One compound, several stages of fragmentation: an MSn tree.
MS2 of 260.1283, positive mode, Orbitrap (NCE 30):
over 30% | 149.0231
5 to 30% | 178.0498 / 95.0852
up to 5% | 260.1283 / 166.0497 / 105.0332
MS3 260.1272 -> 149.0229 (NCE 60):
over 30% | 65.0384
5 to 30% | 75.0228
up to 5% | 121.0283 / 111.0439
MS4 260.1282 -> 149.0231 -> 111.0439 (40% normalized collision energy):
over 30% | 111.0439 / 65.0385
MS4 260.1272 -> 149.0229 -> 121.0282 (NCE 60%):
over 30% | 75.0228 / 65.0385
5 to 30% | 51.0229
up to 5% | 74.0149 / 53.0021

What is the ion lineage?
C15H18NO3+ -(C7H13N)-> C8H5O3+ -(CO)-> C7H5O2+
Ionized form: [M+H]+
Neutral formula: C15H17NO3
Top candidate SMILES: CC1(C)C2CN(C(=O)c3ccc(C(=O)O)cc3)CC21
